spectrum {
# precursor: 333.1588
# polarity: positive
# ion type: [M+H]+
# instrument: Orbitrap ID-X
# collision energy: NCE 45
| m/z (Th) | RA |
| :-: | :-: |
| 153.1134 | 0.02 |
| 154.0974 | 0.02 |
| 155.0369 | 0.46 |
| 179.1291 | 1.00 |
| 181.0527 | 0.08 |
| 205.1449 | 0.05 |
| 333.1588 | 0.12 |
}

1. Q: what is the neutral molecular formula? C16H21ClN6
2. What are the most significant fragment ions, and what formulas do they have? 205.1449 C11H17N4+, 181.0527 C9H10ClN2+, 179.1291 C9H15N4+, 155.0369 C7H8ClN2+
3. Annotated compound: 2-[4-(5-chloropyridin-2-yl)piperazin-1-yl]-N,N,6-trimethylpyrimidin-4-amine
4. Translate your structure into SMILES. Cc1cc(N(C)C)nc(N2CCN(c3ccc(Cl)cn3)CC2)n1
